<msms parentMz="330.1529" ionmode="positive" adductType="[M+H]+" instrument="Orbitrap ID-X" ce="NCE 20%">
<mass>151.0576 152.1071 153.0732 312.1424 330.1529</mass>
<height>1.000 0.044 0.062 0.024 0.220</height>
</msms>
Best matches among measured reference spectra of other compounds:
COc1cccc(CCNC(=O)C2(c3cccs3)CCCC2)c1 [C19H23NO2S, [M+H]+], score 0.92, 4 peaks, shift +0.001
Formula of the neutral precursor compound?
C19H23NO2S
SMILES:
Cc1ccc(-c2ccc(S(=O)(=O)N3CCCCCC3)cc2)cc1
